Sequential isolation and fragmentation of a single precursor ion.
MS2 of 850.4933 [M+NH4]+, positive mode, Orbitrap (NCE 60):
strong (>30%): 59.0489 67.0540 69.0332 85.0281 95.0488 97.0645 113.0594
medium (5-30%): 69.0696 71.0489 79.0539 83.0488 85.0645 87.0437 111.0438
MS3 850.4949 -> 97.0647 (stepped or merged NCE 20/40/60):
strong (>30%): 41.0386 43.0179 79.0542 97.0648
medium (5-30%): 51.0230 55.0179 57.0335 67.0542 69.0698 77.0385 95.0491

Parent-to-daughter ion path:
C45H72NO14+ -(C39H63NO13)-> C6H9O+
{"formula": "C45H68O14", "class": "Lipids and lipid-like molecules > Steroids and steroid derivatives > Steroid esters", "smiles": "CC=C(C)C(=O)OC1C2C3(C)CCC(OC4CC(OC)C(OC5OC(C)C(O)C(OC)C5O)C(C)O4)CC3CCC23OC32CCC(C(C)=O)C2(C)C1OC(=O)C(C)=CC", "name": "Marsdenoside B", "main_genus": "Marsdenia"}
